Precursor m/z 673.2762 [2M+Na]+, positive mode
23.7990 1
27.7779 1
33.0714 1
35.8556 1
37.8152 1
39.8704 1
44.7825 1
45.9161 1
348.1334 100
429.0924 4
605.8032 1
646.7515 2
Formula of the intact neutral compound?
C18H19N3O3
Molecular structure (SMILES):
COc1ncccc1CNC(=O)N(C)Cc1cc2ccccc2o1
Instrument:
Bruker timsTOF Pro 2
Energy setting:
stepped 20/40/60 eV
CCS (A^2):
235.7
